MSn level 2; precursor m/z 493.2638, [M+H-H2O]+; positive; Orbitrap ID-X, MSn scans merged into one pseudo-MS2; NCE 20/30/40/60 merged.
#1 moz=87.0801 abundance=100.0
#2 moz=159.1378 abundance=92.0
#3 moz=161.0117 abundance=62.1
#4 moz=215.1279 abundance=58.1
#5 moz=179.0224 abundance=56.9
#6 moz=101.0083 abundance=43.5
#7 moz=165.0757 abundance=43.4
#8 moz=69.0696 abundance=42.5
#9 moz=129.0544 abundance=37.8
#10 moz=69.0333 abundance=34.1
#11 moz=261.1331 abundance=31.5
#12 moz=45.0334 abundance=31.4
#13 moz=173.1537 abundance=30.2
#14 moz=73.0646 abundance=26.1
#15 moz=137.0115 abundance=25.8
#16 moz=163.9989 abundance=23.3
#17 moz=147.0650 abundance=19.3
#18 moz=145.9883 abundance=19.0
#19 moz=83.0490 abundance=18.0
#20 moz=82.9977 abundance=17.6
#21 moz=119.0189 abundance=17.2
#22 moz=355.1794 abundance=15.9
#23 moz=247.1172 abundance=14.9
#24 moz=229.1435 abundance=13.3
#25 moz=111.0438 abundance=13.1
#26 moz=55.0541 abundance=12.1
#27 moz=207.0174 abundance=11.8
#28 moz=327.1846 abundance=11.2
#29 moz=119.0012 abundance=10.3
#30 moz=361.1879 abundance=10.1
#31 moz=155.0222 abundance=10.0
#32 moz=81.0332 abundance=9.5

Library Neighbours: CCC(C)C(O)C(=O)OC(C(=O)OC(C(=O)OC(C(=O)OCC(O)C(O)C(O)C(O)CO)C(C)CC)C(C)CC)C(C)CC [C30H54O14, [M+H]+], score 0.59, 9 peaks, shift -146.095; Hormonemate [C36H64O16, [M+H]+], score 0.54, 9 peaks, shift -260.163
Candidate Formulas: C29H44Cl2O3 (+0.7 ppm), C23H42O12 (-1.1 ppm), C17H41ClF2N8O3S (-1.6 ppm), C18H42ClF2N6O4P (+1.8 ppm); 107 CHNOPSFCl formulas within 5 ppm
Formula: C23H42O12
Rdbe: 3
Class: Organic acids and derivatives > Peptidomimetics > Depsipeptides
Smiles: CCC(C)C(O)C(=O)OC(C(=O)OC(C(=O)OCC(O)C(O)C(O)C(O)CO)C(C)CC)C(C)C
